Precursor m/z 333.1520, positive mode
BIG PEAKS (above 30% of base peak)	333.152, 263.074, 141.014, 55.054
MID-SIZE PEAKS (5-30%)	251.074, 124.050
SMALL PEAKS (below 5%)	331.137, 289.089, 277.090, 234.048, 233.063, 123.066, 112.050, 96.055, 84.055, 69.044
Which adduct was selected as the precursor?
[M+H]+
Possible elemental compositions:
C17H18F2N4O (-0.4 ppm), C20H17FN4 (+3.0 ppm), C16H25FO4S (-3.1 ppm); 28 CHNOPSFCl formulas within 5 ppm
Anyone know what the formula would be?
C17H18F2N4O
What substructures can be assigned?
amide, benzene ring, pyrimidine, aryl fluoride
Structure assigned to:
N-[2-(AZEPAN-1-YL)PYRIMIDIN-5-YL]-2,5-DIFLUOROBENZAMIDE
Best-matching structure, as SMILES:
c1(NC(=O)c2cc(F)ccc2F)cnc(N2CCCCCC2)nc1
Instrument:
Orbitrap ID-X
Energy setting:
merged NCE 20/45/60
